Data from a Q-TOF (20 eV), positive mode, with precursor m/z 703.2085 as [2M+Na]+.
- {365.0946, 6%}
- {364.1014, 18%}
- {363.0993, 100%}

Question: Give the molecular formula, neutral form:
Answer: C15H20N2O5S
Question: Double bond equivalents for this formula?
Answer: 7
